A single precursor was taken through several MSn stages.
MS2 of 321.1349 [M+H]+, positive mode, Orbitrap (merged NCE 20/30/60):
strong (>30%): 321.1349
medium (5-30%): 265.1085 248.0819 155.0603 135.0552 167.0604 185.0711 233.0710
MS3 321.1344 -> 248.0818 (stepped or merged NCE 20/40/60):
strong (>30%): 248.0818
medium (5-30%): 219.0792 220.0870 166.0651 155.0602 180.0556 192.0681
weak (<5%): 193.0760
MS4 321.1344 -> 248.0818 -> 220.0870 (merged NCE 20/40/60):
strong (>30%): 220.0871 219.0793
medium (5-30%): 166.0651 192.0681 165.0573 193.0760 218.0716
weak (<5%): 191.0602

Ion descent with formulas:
C18H17N4O2+ -(C3H7NO)-> C15H10N3O+ -(CO)-> C14H10N3+
What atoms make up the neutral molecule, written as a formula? C18H16N4O2. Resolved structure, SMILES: CCC(=O)N1N=C(c2ccco2)CC1c1ccc2nccnc2c1.
